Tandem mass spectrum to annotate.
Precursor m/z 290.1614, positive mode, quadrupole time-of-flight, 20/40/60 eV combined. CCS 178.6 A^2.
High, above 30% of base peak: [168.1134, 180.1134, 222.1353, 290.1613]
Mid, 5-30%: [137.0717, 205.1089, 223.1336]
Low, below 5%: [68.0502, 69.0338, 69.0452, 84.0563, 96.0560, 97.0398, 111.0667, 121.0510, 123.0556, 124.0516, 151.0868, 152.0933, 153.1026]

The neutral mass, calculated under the [M+H]+ assumption, is 290.1614 - 1.0073 = 289.1541 Da.
Considering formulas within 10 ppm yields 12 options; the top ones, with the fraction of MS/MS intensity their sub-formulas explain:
C14H19N5O2 +0.9 ppm, 100%
C9H20ClN9 +3.8 ppm, 96%
C12H24N3O3P -4.9 ppm, 100%
Tie-break: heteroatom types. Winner C14H19N5O2 (+0.9 ppm, RDBE 8); runner-up C12H24N3O3P needs more element kinds.
How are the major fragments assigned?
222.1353 C10H16N5O+, loss of C4H4O
180.1134 C9H14N3O+, loss of C5H6N2O
168.1134 C8H14N3O+, loss of C6H6N2O
151.0868 C8H11N2O+, loss of C6H9N3O
137.0717 C7H9N2O+, loss of C7H11N3O
Fragments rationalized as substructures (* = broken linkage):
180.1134 *Cn1cc(NC(=O)C(C)(C)C)cn1
168.1134 *n1cc(NC(=O)C(C)(C)C)cn1
Conclusion: N-{1-[(5-cyclopropyl-1,2,4-oxadiazol-3-yl)methyl]-1H-pyrazol-4-yl}-2,2-dimethylpropanamide, C14H19N5O2, CC(C)(C)C(=O)Nc1cnn(Cc2noc(C3CC3)n2)c1.
